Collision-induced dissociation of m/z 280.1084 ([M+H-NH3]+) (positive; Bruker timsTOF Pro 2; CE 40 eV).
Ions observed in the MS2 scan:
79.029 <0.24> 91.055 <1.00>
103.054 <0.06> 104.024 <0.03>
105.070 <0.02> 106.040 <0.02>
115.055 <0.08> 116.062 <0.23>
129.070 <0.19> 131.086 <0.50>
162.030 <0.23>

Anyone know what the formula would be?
C16H16N4O2
What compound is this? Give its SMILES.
c1(C(N)=O)nccnc1C(=O)N1CCC(c2ccccc2)C1
